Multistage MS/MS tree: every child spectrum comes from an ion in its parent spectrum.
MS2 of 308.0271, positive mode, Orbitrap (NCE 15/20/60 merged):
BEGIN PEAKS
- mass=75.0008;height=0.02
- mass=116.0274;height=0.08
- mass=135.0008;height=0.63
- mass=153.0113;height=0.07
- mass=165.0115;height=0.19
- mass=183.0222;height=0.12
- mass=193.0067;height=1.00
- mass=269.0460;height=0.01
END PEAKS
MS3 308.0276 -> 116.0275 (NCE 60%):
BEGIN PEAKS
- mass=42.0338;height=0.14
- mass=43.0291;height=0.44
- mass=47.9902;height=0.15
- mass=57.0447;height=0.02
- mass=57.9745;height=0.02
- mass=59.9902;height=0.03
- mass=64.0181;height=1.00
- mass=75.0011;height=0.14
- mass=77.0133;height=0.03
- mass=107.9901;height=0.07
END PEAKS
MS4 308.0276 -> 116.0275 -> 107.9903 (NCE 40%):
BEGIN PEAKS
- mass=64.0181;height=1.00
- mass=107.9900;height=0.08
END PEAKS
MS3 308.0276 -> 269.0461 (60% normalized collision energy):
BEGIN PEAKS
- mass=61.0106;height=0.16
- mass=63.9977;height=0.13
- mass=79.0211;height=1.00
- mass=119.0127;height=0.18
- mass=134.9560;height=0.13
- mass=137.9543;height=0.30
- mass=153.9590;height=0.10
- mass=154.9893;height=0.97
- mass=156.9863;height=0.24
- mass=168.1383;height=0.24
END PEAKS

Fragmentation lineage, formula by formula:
C11H10N5O2S2+ -(C8H4N2O2S)-> C3H6N3S+
1. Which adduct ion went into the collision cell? [M+H]+
2. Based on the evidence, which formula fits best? C11H9N5O2S2
3. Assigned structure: n1cn(CC(=O)Nc2nnc(C)s2)c(=O)c2ccsc12
